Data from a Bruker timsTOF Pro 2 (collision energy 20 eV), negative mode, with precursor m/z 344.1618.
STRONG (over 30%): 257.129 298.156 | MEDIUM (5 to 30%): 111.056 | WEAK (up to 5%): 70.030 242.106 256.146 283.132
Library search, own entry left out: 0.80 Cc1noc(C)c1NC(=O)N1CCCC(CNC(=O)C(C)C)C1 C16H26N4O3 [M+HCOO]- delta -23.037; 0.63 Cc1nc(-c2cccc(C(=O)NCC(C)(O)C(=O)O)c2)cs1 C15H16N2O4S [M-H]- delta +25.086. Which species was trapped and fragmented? [M+HCOO]-. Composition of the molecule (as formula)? C17H21N3O2. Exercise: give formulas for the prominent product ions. 298.156 C17H20N3O2-; 257.129 C15H17N2O2-; 111.056 C5H7N2O-. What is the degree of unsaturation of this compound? 9. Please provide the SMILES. Cc1ccccc1C1(CNC(=O)Nc2c(C)noc2C)CC1.
